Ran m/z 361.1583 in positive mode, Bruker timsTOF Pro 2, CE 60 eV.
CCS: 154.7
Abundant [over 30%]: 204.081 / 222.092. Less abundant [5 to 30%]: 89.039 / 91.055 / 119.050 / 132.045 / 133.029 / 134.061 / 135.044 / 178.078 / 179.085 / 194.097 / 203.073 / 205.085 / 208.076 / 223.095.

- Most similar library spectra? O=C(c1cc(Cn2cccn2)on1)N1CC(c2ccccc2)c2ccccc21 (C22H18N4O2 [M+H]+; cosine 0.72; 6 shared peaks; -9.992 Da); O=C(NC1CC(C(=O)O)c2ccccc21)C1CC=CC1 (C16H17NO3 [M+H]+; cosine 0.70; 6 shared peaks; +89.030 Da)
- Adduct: [M+H]+
- Chemical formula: C19H24N2O3S
- Which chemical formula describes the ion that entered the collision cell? C19H25N2O3S+
- Molecular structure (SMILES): CC(C)(C)S(=O)(=O)Cc1cccc(NC(=O)c2cccc(CN)c2)c1
